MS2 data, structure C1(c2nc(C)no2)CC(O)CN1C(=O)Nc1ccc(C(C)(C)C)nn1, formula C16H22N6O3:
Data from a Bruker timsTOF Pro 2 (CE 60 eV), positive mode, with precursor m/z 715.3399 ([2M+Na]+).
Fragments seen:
174.096 | 5; 192.075 | 49; 200.076 | 9; 200.081 | 34; 369.166 | 100
CCS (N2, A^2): 263.1
